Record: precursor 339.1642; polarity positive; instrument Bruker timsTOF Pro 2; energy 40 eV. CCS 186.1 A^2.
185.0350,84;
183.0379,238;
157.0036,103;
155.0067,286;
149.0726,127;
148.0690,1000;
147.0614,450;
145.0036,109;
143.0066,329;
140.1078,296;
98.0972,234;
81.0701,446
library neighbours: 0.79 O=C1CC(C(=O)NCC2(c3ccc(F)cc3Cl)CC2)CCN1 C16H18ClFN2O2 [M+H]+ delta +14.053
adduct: [M+H]+
candidate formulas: C14H25F2N2O3P (-0.5 ppm), C18H24ClFN2O (+2.4 ppm), C17H29Cl2FO (-3.0 ppm), C13H24ClF5N2 (+6.2 ppm), C19H19FN4O (+7.8 ppm); 46 CHNOPSFCl formulas within 10 ppm
formula: C18H24ClFN2O
precursor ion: C18H25ClFN2O+
rdbe: 7
smiles: CC(=O)NC1CCC(NCC2(c3ccc(F)cc3Cl)CC2)CC1
